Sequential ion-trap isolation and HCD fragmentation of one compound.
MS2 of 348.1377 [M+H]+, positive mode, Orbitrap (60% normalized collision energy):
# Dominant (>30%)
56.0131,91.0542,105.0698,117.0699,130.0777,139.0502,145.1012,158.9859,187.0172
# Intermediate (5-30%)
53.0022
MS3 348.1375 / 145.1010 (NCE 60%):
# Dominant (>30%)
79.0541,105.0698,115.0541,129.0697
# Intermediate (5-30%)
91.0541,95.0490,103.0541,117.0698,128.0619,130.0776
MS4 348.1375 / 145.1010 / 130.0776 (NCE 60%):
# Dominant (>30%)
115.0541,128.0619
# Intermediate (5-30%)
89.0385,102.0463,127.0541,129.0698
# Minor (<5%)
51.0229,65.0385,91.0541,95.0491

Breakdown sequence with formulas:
C17H22N3O3S+, minus C6H9N3O3S gives C11H13+, minus CH3 gives C10H10+
What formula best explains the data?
C17H21N3O3S
Inferred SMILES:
Cc1cccc(C2CCCN2S(=O)(=O)c2cnn3c2OCCC3)c1
